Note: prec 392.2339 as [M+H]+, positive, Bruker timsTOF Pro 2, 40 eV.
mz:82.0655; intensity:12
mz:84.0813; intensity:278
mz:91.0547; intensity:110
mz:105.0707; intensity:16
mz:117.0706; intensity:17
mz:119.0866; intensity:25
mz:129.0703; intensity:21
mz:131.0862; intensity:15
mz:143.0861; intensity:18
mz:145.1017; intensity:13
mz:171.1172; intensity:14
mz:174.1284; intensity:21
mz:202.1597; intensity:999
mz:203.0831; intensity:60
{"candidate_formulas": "C11H28F3N9O3 (-0.2 ppm), C24H29N3O2 (+1.7 ppm), C19H30ClN7 (+3.8 ppm), C15H32F3N3O5 (-7.1 ppm); 45 CHNOPSFCl formulas within 10 ppm", "formula": "C24H29N3O2", "groups": "carboxylic acid; tertiary amine; benzene ring; pyrrolidine; imidazole", "smiles": "c1(C(CC)C2CCCN2Cc2nc3cc(C(=O)O)ccc3n2CC)ccccc1"}
